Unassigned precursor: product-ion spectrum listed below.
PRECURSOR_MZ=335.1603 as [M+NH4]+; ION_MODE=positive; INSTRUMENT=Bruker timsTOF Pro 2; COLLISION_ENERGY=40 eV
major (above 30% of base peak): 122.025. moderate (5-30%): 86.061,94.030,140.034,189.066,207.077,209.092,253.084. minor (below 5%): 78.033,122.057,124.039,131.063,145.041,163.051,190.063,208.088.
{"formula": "C17H19NO5", "groups": "carboxylic acid; amide; methoxy; benzene ring; furan", "smiles": "CCc1oc(C(=O)Nc2cc(COC)cc(C(=O)O)c2)cc1C"}
